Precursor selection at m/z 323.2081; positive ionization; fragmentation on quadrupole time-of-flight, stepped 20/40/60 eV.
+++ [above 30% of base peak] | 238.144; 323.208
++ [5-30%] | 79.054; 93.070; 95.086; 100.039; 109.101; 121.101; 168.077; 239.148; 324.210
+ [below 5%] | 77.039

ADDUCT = [M+H]+
NEUTRAL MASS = 322.2005
PRECURSOR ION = C16H27N4O3+
FRAGMENTS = 168.077 C7H10N3O2+, 121.101 C9H13+, 109.101 C8H13+, 95.086 C7H11+, 93.070 C7H9+
FORMULA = C16H26N4O3
RDBE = 6
GROUPS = amide; aniline nitrogen; pyrrolidine
SMILES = CC1N(C(=O)CCc2nc(N(C)C)no2)CCC12CCOCC2
